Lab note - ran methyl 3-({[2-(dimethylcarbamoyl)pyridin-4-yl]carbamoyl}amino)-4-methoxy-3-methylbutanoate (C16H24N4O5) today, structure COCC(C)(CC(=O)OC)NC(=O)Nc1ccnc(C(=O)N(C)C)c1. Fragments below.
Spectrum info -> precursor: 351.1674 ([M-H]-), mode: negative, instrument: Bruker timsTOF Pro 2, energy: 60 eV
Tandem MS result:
strong (>30%): 149.0589 164.0840
medium (5-30%): 92.0386 93.0456 134.0737 162.0694
CCS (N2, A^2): 191.7
